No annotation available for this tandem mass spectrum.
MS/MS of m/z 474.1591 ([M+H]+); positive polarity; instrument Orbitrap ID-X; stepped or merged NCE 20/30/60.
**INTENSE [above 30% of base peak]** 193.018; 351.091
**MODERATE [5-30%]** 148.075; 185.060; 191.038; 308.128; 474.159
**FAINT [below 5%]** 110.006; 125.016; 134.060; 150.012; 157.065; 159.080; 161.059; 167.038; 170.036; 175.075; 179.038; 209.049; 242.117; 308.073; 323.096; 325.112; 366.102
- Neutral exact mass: 473.1522
- Precursor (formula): C25H24N5O3S+
- m/z 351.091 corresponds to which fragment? C18H15N4O2S+
- Which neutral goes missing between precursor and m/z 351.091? C7H9NO
- What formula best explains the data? C25H23N5O3S
- What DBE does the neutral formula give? 17
- Report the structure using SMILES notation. COc1ccc(NC(=O)C2=C(C)Nc3nc(-c4cccs4)nn3C2c2ccccc2OC)cc1
